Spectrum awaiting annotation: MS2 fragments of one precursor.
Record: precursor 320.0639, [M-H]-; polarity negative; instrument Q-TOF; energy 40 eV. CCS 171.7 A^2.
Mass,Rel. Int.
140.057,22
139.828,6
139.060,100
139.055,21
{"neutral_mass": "321.0705", "formula": "C12H19NO5S2", "rdbe": "4", "smiles": "CC(O)C(NS(=O)(=O)c1ccc(C(C)(C)C)s1)C(=O)O"}
